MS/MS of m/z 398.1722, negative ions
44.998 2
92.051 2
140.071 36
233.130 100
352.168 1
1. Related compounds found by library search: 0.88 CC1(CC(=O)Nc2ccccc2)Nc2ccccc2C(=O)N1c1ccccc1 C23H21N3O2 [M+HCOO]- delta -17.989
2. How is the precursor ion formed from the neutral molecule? [M+HCOO]-
3. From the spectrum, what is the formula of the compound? C20H23N3O3
4. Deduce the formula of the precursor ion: C21H24N3O5-
5. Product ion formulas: 233.130 C13H17N2O2-; 140.071 C7H10NO2-
6. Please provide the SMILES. O=C(Nc1ccccc1)NC1CCCC(OC(=O)Nc2ccccc2)C1
7. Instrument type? Orbitrap ID-X
8. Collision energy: 20% (normalized)
